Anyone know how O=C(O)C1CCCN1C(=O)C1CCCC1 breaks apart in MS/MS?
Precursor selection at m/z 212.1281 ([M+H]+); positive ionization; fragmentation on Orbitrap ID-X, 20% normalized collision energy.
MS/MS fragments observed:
mzs = np.array([69.0695, 70.0647, 97.0644, 116.0702, 166.1225, 212.1281])
intensities = np.array([46.4, 20.1, 13.3, 100.0, 3.4, 12.3])
ann = ["C5H9+", "C4H8N+", "C6H9O+", "C5H10NO2+", "C10H16NO+", "C11H18NO3+"]
